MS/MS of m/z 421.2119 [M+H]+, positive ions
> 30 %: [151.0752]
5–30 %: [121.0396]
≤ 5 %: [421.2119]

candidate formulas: C25H28N2O4 (-0.7 ppm), C18H28N8O2S (-2.3 ppm), C15H29ClF4N6O (+4.5 ppm), C18H33N2O7P (+5.0 ppm); 57 CHNOPSFCl formulas within 5 ppm
formula: C25H28N2O4
groups: amide, methoxy, benzene ring, pyridine
smiles: COc1ccc(CN(C(=O)c2ccc(OCC(C)C)cc2)c2ccccn2)cc1OC
instrument: Orbitrap ID-X
collision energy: NCE 15%
